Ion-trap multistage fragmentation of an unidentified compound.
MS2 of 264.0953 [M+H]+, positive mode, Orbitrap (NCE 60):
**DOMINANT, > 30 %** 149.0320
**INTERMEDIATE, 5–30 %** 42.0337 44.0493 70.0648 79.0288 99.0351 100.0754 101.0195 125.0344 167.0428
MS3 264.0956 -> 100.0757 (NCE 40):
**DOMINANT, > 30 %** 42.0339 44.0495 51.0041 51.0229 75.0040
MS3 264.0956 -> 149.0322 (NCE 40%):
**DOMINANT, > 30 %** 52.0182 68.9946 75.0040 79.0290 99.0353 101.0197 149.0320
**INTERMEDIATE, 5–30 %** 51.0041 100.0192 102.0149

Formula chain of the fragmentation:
C10H13F3N3O2+ -(C5H3F3N2O)-> C5H10NO+
C10H13F3N3O2+ -(C5H9NO2)-> C5H4F3N2+
Deduce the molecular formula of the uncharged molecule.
C10H12F3N3O2
Annotation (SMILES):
O=C(Cn1ccc(C(F)(F)F)n1)N1CC(CO)C1
